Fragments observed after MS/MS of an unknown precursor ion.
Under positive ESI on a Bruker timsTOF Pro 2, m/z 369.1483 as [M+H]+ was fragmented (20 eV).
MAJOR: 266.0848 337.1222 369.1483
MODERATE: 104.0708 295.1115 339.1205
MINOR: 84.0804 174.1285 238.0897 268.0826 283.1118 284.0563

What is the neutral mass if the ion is [M+H]+? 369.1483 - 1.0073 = 368.1410 Da.
Formula: C17H24N2O5S, +1.2 ppm, RDBE 7 (one of 98 candidates at 10 ppm).
How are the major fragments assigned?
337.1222 C16H21N2O4S+, loss of methanol (CH4O)
295.1115 C14H19N2O3S+, loss of C3H6O2
266.0848 C13H16NO3S+, loss of C4H9NO2
104.0708 C4H10NO2+, loss of C13H15NO3S
84.0804 C5H10N+, loss of C12H15NO5S; tetrahydropyridinium (piperidine type)
Each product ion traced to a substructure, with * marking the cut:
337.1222 *C(=O)CCNC(=O)Cc1ccc(S(=O)(=O)N2CCCCC2)cc1
295.1115 *CNC(=O)Cc1ccc(S(=O)(=O)N2CCCCC2)cc1
266.0848 *C(=O)Cc1ccc(S(=O)(=O)N2CCCCC2)cc1
104.0708 *NCCC(=O)OC
Everything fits methyl 3-{2-[4-(piperidine-1-sulfonyl)phenyl]acetamido}propanoate, C17H24N2O5S, SMILES C1CCCCN1S(=O)(=O)c1ccc(CC(=O)NCCC(=O)OC)cc1.
